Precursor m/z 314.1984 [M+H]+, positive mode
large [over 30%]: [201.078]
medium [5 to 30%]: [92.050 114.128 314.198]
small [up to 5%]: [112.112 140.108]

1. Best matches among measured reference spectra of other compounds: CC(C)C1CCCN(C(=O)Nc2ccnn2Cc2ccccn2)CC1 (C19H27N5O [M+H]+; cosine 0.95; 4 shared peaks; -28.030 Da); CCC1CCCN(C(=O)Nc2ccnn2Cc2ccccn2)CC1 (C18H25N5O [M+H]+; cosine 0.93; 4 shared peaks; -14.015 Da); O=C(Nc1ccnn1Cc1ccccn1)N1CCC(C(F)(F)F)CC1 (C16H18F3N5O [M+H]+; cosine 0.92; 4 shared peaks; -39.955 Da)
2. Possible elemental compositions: C17H23N5O (+2.8 ppm), C17H31NS2 (+4.3 ppm), C16H27NO5 (+7.0 ppm); 16 CHNOPSFCl formulas within 10 ppm
3. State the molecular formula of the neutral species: C17H23N5O
4. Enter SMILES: c1ccnc(Cn2nccc2NC(=O)N2CCCCCCC2)c1
5. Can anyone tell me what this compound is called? N-{1-[(pyridin-2-yl)methyl]-1H-pyrazol-5-yl}azocane-1-carboxamide
6. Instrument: Bruker timsTOF Pro 2
7. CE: stepped 20/40/60 eV
8. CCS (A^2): 175.1
